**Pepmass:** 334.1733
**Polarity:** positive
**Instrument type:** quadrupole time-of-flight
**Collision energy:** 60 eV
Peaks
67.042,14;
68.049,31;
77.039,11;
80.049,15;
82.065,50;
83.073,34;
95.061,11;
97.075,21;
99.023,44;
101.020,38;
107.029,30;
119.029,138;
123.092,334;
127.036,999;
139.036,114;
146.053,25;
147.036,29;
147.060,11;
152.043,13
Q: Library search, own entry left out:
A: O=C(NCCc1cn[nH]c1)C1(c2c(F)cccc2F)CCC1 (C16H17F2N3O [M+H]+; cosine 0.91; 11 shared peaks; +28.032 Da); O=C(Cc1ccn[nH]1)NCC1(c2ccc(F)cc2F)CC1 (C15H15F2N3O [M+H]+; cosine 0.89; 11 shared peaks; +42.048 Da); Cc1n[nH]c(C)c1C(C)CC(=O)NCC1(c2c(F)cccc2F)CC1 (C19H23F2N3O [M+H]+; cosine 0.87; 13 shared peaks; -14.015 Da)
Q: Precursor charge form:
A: [M+H]+
Q: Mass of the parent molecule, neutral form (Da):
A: 333.1653
Q: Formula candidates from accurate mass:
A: C13H19N9O2 (-0.4 ppm), C13H27N5OS2 (+1.0 ppm), C18H21F2N3O (+2.3 ppm), C8H19F4N9O (+3.5 ppm), C18H24FN3S (-4.4 ppm); 32 CHNOPSFCl formulas within 10 ppm
Q: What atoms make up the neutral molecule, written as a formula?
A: C18H21F2N3O
Q: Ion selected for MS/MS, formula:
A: C18H22F2N3O+
Q: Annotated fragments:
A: 139.036 C8H5F2+, 127.036 C7H5F2+, 123.092 C7H11N2+, 119.029 C8H4F+, 82.065 C5H8N+, 68.049 C4H6N+
Q: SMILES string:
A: c1(F)cccc(F)c1C1(CNC(=O)C(C)c2c(C)n[nH]c2C)CC1
